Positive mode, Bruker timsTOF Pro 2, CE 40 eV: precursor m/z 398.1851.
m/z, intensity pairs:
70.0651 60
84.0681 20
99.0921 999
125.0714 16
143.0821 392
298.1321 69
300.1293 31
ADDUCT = [M+H]+
CANDIDATE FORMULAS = C11H26F3N5O7 (-1.5 ppm), C18H28FN5S2 (+2.0 ppm), C19H28ClN3O4 (+2.5 ppm), C14H28ClF4N3O3 (+5.8 ppm), C11H25FN9O4P (+6.8 ppm); 86 CHNOPSFCl formulas within 10 ppm
FORMULA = C19H28ClN3O4
FRAGMENTS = 298.1321 C14H21ClN3O2+, 143.0821 C6H11N2O2+, 99.0921 C5H11N2+, 70.0651 C4H8N+
SMILES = CC(C)(C)OC(=O)N1CCN(CC(=O)NCCOc2ccc(Cl)cc2)CC1
